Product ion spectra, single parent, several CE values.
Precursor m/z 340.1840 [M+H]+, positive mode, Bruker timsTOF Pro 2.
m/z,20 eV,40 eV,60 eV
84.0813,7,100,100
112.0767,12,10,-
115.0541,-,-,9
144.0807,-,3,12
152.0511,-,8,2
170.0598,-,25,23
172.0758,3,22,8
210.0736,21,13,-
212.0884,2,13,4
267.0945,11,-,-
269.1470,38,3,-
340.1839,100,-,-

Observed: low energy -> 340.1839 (C17H24F2N3O2+) base peak; high energy -> 84.0813 (C5H10N+) base peak.
1. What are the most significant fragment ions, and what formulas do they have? 267.0945 C13H13F2N2O2+; 212.0884 C11H12F2NO+; 210.0736 C11H10F2NO+; 172.0758 C11H10NO+; 170.0598 C11H8NO+; 144.0807 C10H10N+; 112.0767 C6H10NO+; 84.0813 C5H10N+
2. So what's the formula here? C17H23F2N3O2
3. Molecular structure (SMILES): CN(CC(=O)NC1CCN(c2ccccc2OC(F)F)C1)C1CC1
4. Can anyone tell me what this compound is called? 2-[cyclopropyl(methyl)amino]-N-{1-[2-(difluoromethoxy)phenyl]pyrrolidin-3-yl}acetamide
